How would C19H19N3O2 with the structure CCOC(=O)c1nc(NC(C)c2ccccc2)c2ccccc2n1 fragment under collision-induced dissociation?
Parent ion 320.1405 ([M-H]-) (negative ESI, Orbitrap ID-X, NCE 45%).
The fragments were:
144.056 999 C8H6N3-
248.119 321 C16H14N3-
320.141 273 C19H18N3O2-
142.041 236 C8H4N3-
305.117 205 C18H15N3O2-
117.046 119
232.088 88 C15H10N3-
221.108 76
246.103 63 C16H12N3-
130.066 36
216.078 28 C11H10N3O2-
